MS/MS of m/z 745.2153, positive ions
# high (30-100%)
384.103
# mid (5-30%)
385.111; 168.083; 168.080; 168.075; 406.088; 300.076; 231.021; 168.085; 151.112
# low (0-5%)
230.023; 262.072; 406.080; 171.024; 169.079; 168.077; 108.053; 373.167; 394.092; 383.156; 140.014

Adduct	[2M+Na]+
Formula	C19H17F2NO4
Smiles	O=C(O)C1CCC(c2ccccc2)N1C(=O)c1ccc(OC(F)F)cc1
Instrument	Bruker timsTOF Pro 2
Collision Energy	60 eV
Ccs	265.9
